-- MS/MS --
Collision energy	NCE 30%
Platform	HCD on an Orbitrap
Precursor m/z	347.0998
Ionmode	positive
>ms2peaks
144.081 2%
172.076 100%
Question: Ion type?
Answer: [M+H]+
Question: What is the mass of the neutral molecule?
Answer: 346.0929
Question: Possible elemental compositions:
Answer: C16H24ClO2PS (+0.6 ppm), C15H17ClF6 (+0.7 ppm), C18H13F3N2O2 (-1.1 ppm), C21H15FN2S (-4.3 ppm); 50 CHNOPSFCl formulas within 5 ppm
Question: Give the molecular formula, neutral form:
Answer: C18H13F3N2O2
Question: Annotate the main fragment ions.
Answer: 172.076 C11H10NO+
Question: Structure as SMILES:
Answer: c1cccc2cc(CNC(=O)c3ccc(F)c(F)c3F)c(=O)n(C)c12
